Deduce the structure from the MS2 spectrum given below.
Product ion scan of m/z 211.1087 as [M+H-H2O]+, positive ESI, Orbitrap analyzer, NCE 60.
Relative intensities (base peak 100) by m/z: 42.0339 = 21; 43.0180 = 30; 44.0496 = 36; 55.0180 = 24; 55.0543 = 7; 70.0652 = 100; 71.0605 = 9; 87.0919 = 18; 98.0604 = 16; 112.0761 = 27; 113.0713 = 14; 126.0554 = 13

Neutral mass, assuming [M+H-H2O]+: 211.1087 + 17.0033 = 228.1120 Da.
Within 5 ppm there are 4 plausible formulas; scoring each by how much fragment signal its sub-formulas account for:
C7H17FN2O5 -0.7 ppm, 70%
C10H16N2O4 +4.3 ppm, 100%
We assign C10H16N2O4, which fits the MS/MS peaks best (+4.3 ppm; RDBE = 4).
Breaking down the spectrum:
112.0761 C6H10NO+, loss of C4H5NO2
70.0652 C4H8N+, loss of C6H7NO3
55.0180 C3H3O+, loss of C7H12N2O2
44.0496 C2H6N+, loss of C8H9NO3
43.0180 C2H3O+, loss of C8H12N2O2
For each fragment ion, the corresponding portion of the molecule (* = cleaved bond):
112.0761 *CCN(CC*)C(C)=O
Confirmed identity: 4-(4-acetylpiperazin-1-yl)-4-oxobutanoic acid, C10H16N2O4, CC(=O)N1CCN(C(=O)CCC(=O)O)CC1
